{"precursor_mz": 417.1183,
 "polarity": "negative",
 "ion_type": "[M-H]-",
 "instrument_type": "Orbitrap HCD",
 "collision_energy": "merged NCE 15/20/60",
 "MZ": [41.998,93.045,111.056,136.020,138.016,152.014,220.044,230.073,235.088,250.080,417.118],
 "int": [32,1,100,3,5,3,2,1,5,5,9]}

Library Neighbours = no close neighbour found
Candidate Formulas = C20H17F3N4O3 (+0.7 ppm), C12H24F2N6O4S2 (-3.0 ppm), C18H22F3N2O4P (-3.2 ppm); 111 CHNOPSFCl formulas within 5 ppm
Formula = C20H17F3N4O3
Fragments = 250.080 C12H10F2N3O-, 235.088 C12H12FN2O2-, 136.020 C7H3FNO-, 111.056 C5H7N2O-, 41.998 CNO-
Diagnostic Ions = 41.998 = cyanate
Rdbe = 13
Smiles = n1c(-c2ccc(F)cc2F)noc1C1CCCN1C(=O)Nc1ccc(OC)c(F)c1
